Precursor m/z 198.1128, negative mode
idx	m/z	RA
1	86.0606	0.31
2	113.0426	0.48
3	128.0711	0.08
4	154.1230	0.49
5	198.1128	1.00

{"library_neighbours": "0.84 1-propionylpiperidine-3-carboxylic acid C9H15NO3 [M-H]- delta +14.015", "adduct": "[M-H]-", "neutral_mass": "199.1208", "candidate_formulas": "C10H17NO3 (-3.9 ppm)", "formula": "C10H17NO3", "fragments": "154.1230 C9H16NO-, 128.0711 C6H10NO2-, 86.0606 C4H8NO-", "neutral_losses": "CO2 (carbon dioxide) to 154.1230", "smiles": "C1CC(C(=O)O)CCN1C(=O)C(C)C", "instrument": "Orbitrap ID-X", "collision_energy": "30% (normalized)"}
